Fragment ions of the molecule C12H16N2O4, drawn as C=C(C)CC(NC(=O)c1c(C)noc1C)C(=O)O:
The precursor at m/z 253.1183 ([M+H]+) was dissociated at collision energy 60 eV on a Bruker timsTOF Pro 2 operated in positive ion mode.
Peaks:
82.0289 -> I=100, 85.0673 -> I=7, 124.0416 -> I=4, 141.0671 -> I=5
Ion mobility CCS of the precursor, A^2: 153.9
